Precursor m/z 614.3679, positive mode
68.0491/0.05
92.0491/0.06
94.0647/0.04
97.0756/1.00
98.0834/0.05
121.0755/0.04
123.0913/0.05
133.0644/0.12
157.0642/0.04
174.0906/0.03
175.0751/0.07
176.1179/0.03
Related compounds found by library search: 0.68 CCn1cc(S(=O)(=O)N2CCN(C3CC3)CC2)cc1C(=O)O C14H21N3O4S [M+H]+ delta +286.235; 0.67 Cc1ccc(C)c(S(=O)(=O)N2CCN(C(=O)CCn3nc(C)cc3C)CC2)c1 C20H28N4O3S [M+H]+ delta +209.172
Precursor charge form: [M+H]+
What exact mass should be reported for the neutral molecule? 613.3628
Formula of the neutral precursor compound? C36H47N5O4
How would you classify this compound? Organic acids and derivatives > Carboxylic acids and derivatives > Amino acids, peptides, and analogues
Please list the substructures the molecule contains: amide, alcohol, tertiary amine, benzene ring, pyridine, piperazine
Structure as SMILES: c1cncc(CN2CCN(CC(O)CC(Cc3ccccc3)C(=O)NC3c4ccccc4CC3O)C(C(=O)NC(C)(C)C)C2)c1
What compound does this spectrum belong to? indinavir
Which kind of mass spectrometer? Orbitrap ID-X
Which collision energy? NCE 60
